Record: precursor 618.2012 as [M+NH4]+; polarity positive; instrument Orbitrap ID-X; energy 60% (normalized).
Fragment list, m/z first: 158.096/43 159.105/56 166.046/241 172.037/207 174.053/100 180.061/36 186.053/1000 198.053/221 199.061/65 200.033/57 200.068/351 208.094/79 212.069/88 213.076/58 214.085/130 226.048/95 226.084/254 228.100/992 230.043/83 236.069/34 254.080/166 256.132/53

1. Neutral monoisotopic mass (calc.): 600.1671
2. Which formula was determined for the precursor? C26H29F9N3O4+
3. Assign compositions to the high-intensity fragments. 228.100 C12H13F3N+; 226.084 C12H11F3N+; 200.068 C10H9F3N+; 198.053 C10H7F3N+; 186.053 C9H7F3N+; 174.053 C8H7F3N+; 172.037 C8H5F3N+; 166.046 C9H6F2N+
4. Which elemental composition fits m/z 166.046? C9H6F2N+
5. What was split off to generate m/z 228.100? C14H16F6N2O4
6. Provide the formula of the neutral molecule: C26H25F9N2O4
7. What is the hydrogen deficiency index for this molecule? 11
8. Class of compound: Quinolines and derivatives / Hydroquinolines
9. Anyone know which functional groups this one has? methoxy, carbamate, benzene ring, trifluoromethyl
10. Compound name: Torcetrapib
11. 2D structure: c1c(C(F)(F)F)ccc2c1C(N(Cc1cc(C(F)(F)F)cc(C(F)(F)F)c1)C(=O)OC)CC(CC)N2C(=O)OCC
